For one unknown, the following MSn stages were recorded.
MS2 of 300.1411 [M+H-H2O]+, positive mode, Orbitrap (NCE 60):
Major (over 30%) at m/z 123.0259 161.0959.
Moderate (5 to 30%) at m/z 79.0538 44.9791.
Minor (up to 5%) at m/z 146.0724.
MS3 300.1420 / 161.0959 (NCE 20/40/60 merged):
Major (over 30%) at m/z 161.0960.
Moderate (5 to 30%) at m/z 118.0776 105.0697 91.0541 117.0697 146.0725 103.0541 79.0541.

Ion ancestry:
C18H22NOS+, minus C7H9NS gives C11H13O+
1. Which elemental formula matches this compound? C18H23NO2S
2. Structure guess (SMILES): CC(C)(C)c1ccc(C(=O)NCCC(O)c2cccs2)cc1
